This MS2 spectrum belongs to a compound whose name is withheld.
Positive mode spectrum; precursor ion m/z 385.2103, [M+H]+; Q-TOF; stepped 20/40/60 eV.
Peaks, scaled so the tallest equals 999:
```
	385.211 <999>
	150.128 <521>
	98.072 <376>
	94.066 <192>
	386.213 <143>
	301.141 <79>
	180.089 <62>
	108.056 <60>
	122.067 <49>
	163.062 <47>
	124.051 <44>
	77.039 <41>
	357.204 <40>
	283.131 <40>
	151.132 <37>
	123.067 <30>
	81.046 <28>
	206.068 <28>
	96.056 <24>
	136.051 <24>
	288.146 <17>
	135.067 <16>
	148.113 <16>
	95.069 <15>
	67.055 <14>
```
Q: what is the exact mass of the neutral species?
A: 384.2022
Q: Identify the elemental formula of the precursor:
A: C18H25N8O2+
Q: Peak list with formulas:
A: 301.141 C14H17N6O2+; 180.089 C7H10N5O+; 124.051 C5H6N3O+; 108.056 C5H6N3+; 98.072 C4H8N3+
Q: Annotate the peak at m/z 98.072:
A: C4H8N3+
Q: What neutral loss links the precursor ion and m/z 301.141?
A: C4H8N2
Q: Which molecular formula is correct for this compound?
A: C18H24N8O2
Q: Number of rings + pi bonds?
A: 11
Q: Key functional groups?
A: amide, pyrazole
Q: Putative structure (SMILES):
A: CC(C)Cn1nnc2c1CC(c1nc(CC(=O)Nc3ccn(C)n3)no1)CC2
